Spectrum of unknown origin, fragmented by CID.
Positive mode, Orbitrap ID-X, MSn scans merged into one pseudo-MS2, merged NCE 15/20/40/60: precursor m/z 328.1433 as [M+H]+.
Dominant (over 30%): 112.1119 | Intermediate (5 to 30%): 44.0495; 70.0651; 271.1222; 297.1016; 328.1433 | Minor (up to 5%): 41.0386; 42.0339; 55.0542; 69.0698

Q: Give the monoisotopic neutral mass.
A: 327.1365
Q: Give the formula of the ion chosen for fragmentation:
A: C13H22N5O3S+
Q: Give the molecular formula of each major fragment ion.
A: 297.1016 C12H17N4O3S+, 271.1222 C11H19N4O2S+, 112.1119 C7H14N+, 70.0651 C4H8N+, 69.0698 C5H9+, 44.0495 C2H6N+
Q: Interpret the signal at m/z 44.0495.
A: C2H6N+
Q: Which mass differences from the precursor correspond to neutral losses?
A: CH5N (methylamine) to 297.1016
Q: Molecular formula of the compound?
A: C13H21N5O3S
Q: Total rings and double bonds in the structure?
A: 6
Q: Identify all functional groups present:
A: amide, imide, tertiary amine, urea, thioether, piperidine
Q: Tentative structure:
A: CNC(=O)NC(=O)CSc1nnc(CN2CCC(C)CC2)o1
